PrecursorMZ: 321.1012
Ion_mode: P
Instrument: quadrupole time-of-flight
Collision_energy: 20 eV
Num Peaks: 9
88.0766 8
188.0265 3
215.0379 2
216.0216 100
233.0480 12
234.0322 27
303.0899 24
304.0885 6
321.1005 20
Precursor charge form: [M+H]+. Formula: C16H17ClN2O3. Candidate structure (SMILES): CC(CO)(CO)NC(=O)c1cc(-c2ccccn2)ccc1Cl.
